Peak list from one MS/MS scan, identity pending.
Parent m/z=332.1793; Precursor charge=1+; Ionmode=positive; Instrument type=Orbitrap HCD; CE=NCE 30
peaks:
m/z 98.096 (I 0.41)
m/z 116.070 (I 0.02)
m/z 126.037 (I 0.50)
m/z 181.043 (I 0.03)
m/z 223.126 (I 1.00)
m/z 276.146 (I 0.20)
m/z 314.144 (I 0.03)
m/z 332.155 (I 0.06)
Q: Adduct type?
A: [M+H]+
Q: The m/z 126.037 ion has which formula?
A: C6H8NS+
Q: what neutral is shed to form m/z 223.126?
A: C6H7NO
Q: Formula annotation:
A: C18H25N3OS
Q: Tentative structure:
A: Cc1cc(OCC2CCCN(Cc3sc(C)nc3C)C2)ccn1
